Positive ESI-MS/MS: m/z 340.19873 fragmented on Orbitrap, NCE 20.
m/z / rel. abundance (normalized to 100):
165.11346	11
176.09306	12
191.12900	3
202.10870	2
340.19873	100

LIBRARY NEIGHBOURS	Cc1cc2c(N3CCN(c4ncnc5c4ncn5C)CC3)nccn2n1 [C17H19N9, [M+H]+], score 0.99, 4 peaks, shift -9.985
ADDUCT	[M+H]+
CANDIDATE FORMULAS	C16H21N9 (-1.6 ppm), C15H25N5O4 (+2.4 ppm), C13H27F2N5OS (+3.0 ppm), C13H30FN5S2 (-3.6 ppm); 13 CHNOPSFCl formulas within 5 ppm
FORMULA	C16H21N9
FRAGMENTS	191.12900 C10H15N4+; 176.09306 C8H10N5+; 165.11346 C8H13N4+
SMILES	CN(C)c1cc(N2CCN(c3ncnc4c3cnn4C)CC2)ncn1
